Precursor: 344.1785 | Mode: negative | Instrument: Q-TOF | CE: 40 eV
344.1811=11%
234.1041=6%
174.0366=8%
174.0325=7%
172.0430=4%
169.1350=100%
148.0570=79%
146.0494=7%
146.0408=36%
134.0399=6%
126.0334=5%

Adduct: [M-H]-
Formula: C19H24FN3O2
Fragments: 169.1350 C9H17N2O-, 148.0570 C9H7FN-, 146.0408 C9H5FN-
Smiles: O=C(Cc1c[nH]c2cc(F)ccc12)NCCNC(=O)C1CCCCC1
Name: N-[2-(cyclohexylformamido)ethyl]-2-(6-fluoro-1H-indol-3-yl)acetamide
